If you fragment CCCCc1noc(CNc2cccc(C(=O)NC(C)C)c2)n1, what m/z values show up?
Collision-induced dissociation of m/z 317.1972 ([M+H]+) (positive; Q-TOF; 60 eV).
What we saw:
191.1185 101
149.0713 541
132.0446 203
131.0607 392
121.0762 55
120.0448 62
106.0654 999
104.0497 406
103.0181 69
99.0922 25
94.0652 124
92.0495 118
79.0542 220
78.0339 94
77.0386 366
75.0227 59
CCS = 176.5
